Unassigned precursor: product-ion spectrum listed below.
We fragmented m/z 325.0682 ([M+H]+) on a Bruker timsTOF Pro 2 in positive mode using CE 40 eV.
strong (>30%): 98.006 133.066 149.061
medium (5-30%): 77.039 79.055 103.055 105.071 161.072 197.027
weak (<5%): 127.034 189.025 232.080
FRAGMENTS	197.027 C9H9O3S+, 133.066 C9H9O+, 105.071 C8H9+, 98.006 C4H4NS+, 79.055 C6H7+
DIAGNOSTIC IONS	77.039 = phenyl
FORMULA	C14H16N2O3S2
RDBE	8
GROUPS	sulfonamide; benzene ring; thiazole
NAME	N,2-dimethyl-N-[(1,3-thiazol-2-yl)methyl]-2,3-dihydro-1-benzofuran-5-sulfonamide
SMILES	CN(Cc1nccs1)S(=O)(=O)c1ccc2c(c1)CC(C)O2
